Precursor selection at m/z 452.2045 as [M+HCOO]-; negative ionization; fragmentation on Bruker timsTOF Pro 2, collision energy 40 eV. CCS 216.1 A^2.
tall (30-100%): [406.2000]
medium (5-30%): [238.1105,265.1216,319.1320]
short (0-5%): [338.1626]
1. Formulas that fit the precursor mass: C21H25N7O2 (-1.7 ppm), C17H34Cl2F3N3 (-4.6 ppm), C22H31FNO3P (+9.2 ppm); 79 CHNOPSFCl formulas within 10 ppm
2. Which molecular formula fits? C21H25N7O2
3. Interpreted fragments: 406.2000 C21H24N7O2-; 319.1320 C17H15N6O-; 265.1216 C14H13N6-; 238.1105 C13H12N5-
4. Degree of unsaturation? 13
5. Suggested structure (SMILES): O=C(CCN1CCOCC1)Nc1cccc(CNc2cncc(-n3cccn3)n2)c1
6. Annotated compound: 3-(morpholin-4-yl)-N-[3-({[6-(1H-pyrazol-1-yl)pyrazin-2-yl]amino}methyl)phenyl]propanamide
